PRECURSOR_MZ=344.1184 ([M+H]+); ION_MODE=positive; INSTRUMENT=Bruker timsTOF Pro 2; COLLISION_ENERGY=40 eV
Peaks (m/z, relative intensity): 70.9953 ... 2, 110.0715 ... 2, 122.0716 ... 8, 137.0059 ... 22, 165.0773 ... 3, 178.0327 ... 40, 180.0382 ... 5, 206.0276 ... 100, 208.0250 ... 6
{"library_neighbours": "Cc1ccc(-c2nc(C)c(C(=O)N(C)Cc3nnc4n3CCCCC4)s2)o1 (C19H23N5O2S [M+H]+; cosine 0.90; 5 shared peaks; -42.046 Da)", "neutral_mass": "343.1103", "formula": "C16H17N5O2S", "fragments": "206.0276 C10H8NO2S+, 178.0327 C9H8NOS+, 122.0716 C6H8N3+", "smiles": "Cc1ccc(-c2nc(C)c(C(=O)NCc3nnc4n3CCC4)s2)o1"}
